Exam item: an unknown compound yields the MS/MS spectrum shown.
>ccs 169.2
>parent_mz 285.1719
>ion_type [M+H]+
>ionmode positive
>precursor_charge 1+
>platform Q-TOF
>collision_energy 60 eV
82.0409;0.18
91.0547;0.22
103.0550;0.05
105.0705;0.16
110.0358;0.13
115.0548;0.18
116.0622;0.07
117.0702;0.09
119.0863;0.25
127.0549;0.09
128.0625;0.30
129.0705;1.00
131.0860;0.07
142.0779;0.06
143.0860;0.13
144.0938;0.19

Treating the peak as [M+H]+ leaves a neutral of 285.1719 - 1.0073 = 284.1646 Da.
Within 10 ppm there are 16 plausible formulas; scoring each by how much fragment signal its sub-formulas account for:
C13H21FN4O2 -0.8 ppm, 56%
C14H25N2O2P -2.6 ppm, 46%
C16H20N4O +3.2 ppm, 100%
C9H17FN10 +8.6 ppm, 96%
m/z 110.0358 -> C4H4N3O+ (from C16H20N4O); no match within C9H17FN10.
Fragment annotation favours C16H20N4O, with a +3.2 ppm error and RDBE of 9.
Fragment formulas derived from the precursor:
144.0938 C11H12+, loss of C5H9N4O
129.0705 C10H9+, loss of C6H12N4O
128.0625 C10H8+, loss of C6H13N4O
119.0863 C9H11+, loss of C7H10N4O
115.0548 C9H7+, loss of C7H14N4O
110.0358 C4H4N3O+, loss of C12H17N
105.0705 C8H9+, loss of C8H12N4O
91.0547 C7H7+, loss of C9H14N4O; benzyl/tropylium
82.0409 C3H4N3+, loss of C13H17NO
Taken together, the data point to c1(C)cc(C2CCCN2C(=O)Cc2nc[nH]n2)ccc1C (C16H20N4O).
